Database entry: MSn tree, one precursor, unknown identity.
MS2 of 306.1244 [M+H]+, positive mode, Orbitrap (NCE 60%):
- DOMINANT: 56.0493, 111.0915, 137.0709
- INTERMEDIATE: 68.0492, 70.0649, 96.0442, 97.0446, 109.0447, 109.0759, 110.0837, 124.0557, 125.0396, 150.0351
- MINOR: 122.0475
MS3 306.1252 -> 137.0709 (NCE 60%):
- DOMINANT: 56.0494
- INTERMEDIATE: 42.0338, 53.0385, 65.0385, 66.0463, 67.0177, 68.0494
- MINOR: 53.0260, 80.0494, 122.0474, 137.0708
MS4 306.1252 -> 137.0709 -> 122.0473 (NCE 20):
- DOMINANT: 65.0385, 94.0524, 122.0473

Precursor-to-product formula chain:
C15H17FN3O3+ -(C8H8FNO2)-> C7H9N2O+ -(CH3)-> C6H6N2O+
{"formula": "C15H16FN3O3", "smiles": "Cc1nn(C)c(C)c1C(=O)NC(C(=O)O)c1ccccc1F"}
